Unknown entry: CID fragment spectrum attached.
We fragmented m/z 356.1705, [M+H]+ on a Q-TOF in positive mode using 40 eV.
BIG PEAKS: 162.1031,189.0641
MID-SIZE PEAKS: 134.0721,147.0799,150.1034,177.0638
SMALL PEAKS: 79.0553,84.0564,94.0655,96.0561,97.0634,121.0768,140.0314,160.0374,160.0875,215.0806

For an [M+H]+ ion, the uncharged species has mass 356.1705 - 1.0073 = 355.1632 Da.
For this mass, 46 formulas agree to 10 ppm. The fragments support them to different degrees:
C12H22N9O2P -0.5 ppm, 100%
C18H21N5O3 -3.4 ppm, 100%
C16H20F3N5O +3.5 ppm, 100%
Coverage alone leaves C16H20F3N5O and C18H21N5O3 tied. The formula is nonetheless C16H20F3N5O (+3.5 ppm, RDBE 8).
Consistent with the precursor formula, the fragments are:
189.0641 C8H8F3N2+, loss of C8H13N3O
177.0638 C7H8F3N2+, loss of C9H13N3O
162.1031 C9H12N3+, loss of C7H9F3N2O
160.0374 C7H5F3N+, loss of C9H16N4O
These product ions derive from Cc1cc(C(F)(F)F)cc(NCC2CC(c3nnc(C)[nH]3)CC2O)n1, molecular formula C16H20F3N5O.
